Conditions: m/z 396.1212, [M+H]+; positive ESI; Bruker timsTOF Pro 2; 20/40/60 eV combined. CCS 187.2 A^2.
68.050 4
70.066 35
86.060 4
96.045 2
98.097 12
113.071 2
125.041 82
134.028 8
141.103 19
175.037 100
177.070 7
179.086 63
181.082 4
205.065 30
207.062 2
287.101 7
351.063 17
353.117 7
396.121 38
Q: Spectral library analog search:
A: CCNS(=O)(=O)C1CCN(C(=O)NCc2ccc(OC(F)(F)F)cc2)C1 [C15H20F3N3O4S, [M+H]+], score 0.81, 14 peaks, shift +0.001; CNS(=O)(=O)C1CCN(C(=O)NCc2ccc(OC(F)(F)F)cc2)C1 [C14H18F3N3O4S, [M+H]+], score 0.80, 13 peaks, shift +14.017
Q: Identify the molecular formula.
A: C15H20F3N3O4S
Q: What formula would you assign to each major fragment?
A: 351.063 C13H14F3N2O4S+; 287.101 C13H14F3N2O2+; 175.037 C8H6F3O+; 134.028 C4H8NO2S+; 86.060 C4H8NO+; 70.066 C4H8N+; 68.050 C4H6N+
Q: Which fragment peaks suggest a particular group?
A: 70.066 = pyrrolinium (proline/pyrrolidine immonium)
Q: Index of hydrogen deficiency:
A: 6
Q: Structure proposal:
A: CCNS(=O)(=O)C1CCN(C(=O)NCc2ccc(OC(F)F)c(F)c2)C1
